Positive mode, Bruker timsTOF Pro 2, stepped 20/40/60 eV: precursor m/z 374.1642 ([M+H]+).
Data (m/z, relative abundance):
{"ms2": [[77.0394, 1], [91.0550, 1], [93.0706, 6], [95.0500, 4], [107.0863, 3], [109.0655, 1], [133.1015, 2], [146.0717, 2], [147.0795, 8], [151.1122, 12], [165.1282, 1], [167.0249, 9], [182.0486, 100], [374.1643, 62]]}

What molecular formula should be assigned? C20H24ClN3O2. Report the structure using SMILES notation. Cn1c(NC(=O)CC23CC4CC(CC(O)(C4)C2)C3)nc2cc(Cl)ccc21. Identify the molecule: N-(5-chloro-1-methyl-1H-1,3-benzodiazol-2-yl)-2-(3-hydroxyadamantan-1-yl)acetamide.
